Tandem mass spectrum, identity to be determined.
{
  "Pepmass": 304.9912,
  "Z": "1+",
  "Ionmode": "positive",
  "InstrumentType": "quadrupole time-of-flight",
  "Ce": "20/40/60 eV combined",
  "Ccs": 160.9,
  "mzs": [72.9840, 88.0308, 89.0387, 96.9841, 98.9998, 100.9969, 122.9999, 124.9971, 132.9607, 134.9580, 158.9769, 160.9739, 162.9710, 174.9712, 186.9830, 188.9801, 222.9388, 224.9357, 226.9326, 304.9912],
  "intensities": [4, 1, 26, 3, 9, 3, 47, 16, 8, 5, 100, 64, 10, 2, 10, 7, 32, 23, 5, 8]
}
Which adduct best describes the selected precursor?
[M+H]+
State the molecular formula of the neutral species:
C11H10Cl2N2O2S
Output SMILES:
c1(S(=O)(=O)n2ccc(C)n2)cc(Cl)c(Cl)cc1C
